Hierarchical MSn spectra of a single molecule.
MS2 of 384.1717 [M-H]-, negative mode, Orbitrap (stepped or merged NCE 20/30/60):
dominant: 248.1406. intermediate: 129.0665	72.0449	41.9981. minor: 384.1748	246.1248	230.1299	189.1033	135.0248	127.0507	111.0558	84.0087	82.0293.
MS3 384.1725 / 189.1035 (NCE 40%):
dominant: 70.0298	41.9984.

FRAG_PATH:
C21H23FN3O3-, minus C10H10FNO2 gives C11H13N2O-
What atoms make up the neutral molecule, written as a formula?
C21H24FN3O3
Proposed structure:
CCc1cnccc1CNC(=O)C1CC(O)CN1C(=O)Cc1ccccc1F
